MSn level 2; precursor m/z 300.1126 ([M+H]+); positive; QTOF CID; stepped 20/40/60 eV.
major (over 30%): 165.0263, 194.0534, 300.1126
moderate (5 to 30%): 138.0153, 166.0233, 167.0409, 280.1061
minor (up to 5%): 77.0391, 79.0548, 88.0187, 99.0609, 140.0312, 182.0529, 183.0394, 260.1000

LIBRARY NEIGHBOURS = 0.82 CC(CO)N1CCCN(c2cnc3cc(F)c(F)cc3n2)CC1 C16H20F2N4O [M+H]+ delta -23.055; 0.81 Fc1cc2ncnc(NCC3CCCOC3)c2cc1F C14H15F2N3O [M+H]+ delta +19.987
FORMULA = C14H13F4N3
FRAGMENTS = 280.1061 C14H13F3N3+, 194.0534 C9H6F2N3+, 167.0409 C8H5F2N2+, 165.0263 C8H3F2N2+
NEUTRAL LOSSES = FH (hydrogen fluoride) to 280.1061
GROUPS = benzene ring, aryl fluoride
SMILES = Fc1cc2ncc(NCC3CCCC3(F)F)nc2cc1F
